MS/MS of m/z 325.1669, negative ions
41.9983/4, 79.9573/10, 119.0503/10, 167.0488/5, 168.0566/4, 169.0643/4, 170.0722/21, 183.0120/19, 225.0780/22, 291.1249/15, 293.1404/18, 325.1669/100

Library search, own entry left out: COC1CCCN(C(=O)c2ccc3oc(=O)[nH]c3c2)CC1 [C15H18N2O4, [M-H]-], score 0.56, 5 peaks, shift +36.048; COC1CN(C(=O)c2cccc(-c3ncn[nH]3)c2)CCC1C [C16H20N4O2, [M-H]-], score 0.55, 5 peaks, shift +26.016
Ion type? [M-H]-
Mass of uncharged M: 326.1743
Molecular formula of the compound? C18H22N4O2
Write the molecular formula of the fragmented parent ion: C18H21N4O2-
SMILES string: COC1(C)CCN(C(=O)c2cccc(Nc3cnccn3)c2)CC1
Instrument: Orbitrap ID-X, MSn scans merged into one pseudo-MS2
Collision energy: merged NCE 20/40/60
